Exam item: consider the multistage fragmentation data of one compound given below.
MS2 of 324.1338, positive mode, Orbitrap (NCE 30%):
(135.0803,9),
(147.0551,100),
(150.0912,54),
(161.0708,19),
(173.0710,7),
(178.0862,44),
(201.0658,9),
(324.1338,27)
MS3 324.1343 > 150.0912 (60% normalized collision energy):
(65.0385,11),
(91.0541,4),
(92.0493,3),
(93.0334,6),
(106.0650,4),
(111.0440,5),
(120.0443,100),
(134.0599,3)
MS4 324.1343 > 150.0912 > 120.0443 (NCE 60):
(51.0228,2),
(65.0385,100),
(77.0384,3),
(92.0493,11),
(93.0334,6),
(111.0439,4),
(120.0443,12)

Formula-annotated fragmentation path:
C18H18N3O3+ -(C9H6N2O2)-> C9H12NO+ -(C2H6)-> C7H6NO+
Adduct: [M+H]+
Formula: C18H17N3O3
Name: N-(2-methoxyphenyl)-2-(4-oxoquinazolin-3(4H)-yl)propanamide
Smiles: COc1ccccc1NC(=O)C(C)n1cnc2ccccc2c1=O
